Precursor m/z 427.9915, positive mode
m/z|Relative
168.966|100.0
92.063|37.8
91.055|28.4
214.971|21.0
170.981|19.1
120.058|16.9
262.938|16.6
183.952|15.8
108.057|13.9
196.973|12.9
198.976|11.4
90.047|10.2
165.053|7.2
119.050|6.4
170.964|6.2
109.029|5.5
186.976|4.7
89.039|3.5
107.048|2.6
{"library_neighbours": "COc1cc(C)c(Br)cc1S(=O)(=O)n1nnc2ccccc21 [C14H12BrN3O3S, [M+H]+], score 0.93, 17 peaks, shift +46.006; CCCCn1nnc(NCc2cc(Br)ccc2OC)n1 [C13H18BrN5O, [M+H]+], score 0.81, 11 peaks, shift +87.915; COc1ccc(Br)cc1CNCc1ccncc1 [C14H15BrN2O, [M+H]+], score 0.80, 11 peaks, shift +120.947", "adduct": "[M+H]+", "formula": "C15H14BrN3O5S", "fragments": "262.938 C8H8BrO3S+; 170.981 C7H8Br+; 168.966 C7H6Br+; 92.063 C7H8+; 91.055 C7H7+", "groups": "methoxy; sulfonamide; benzene ring; furan; aryl bromide", "smiles": "COc1cc(C)c(Br)cc1S(=O)(=O)Nc1nnc(-c2ccoc2C)o1", "instrument": "Bruker timsTOF Pro 2", "collision_energy": "40 eV", "ccs": "189.2"}
